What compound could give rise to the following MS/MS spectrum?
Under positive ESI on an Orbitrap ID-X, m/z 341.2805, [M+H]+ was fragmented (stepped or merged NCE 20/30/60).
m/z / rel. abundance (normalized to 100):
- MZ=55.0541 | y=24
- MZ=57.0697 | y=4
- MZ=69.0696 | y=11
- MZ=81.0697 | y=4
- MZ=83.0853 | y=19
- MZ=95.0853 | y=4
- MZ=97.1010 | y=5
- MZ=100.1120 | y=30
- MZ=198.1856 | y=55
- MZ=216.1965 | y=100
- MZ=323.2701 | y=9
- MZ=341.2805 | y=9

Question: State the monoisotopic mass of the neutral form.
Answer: 340.2726
Question: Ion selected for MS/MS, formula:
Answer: C19H37N2O3+
Question: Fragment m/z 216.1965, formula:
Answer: C12H26NO2+
Question: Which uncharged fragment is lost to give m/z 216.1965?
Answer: C7H11NO
Question: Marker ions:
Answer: 57.0697 = butyl cation
Question: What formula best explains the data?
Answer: C19H36N2O3
Question: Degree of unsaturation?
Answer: 3
Question: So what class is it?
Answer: Fatty acids and conjugates
Question: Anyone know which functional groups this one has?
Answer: carboxylic acid, urea, long alkyl chain
Question: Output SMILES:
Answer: O=C(O)CCCCCCCCCCCNC(=O)NC1CCCCC1
Question: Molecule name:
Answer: CUDA
